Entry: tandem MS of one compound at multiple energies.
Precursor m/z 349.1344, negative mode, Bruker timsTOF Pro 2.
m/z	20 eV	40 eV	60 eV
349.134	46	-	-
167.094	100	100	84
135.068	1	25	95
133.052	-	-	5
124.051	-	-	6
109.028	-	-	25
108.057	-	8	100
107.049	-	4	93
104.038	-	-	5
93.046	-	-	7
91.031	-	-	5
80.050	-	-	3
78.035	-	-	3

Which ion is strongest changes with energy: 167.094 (C7H11N4O-) at the low end, 108.057 (C5H6N3-) at the high end.
Which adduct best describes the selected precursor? [M-H]-
Fragment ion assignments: 167.094 C7H11N4O-, 135.068 C6H7N4-, 108.057 C5H6N3-
Formula: C16H22N4O3S
Structure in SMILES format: COC1CN(S(=O)(=O)Cc2c(C)cccc2C)CC1c1c[nH]nn1
